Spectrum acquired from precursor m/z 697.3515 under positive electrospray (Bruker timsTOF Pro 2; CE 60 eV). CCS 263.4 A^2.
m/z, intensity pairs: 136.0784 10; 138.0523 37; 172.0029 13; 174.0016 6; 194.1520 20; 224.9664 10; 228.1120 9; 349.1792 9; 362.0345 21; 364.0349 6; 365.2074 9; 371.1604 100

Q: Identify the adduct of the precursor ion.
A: [2M+H]+
Q: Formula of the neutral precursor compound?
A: C15H28N2O5S
Q: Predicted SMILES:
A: CC(C)(C)C1OCCCC1CNS(=O)(=O)N1CCCC1C(=O)O
